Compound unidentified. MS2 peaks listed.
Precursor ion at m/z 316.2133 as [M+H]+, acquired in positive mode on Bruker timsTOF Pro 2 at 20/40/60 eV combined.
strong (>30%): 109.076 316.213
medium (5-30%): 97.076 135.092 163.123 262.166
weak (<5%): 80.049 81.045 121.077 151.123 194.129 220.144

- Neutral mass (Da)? 315.2059
- State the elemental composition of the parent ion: C17H26N5O+
- Product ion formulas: 262.166 C13H20N5O+, 220.144 C12H18N3O+, 194.129 C10H16N3O+, 163.123 C10H15N2+, 135.092 C8H11N2+, 109.076 C6H9N2+, 97.076 C5H9N2+, 81.045 C4H5N2+
- Give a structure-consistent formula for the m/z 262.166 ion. C13H20N5O+
- Identify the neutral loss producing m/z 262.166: C4H6
- Give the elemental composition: C17H25N5O
- Degree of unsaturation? 8
- Identify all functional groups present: secondary amine; pyrazole
- In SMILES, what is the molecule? C1(NCc2cnn(C)c2C)CCOC1c1cnn(CC2CC2)c1
